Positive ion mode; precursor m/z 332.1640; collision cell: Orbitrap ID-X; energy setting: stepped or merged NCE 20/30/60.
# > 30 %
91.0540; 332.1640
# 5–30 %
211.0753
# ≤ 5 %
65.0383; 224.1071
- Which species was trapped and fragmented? [M+H]+
- Monoisotopic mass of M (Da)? 331.1572
- Which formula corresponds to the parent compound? C22H21NO2
- Structure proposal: CN(Cc1ccccc1)C(=O)c1ccc(OCc2ccccc2)cc1
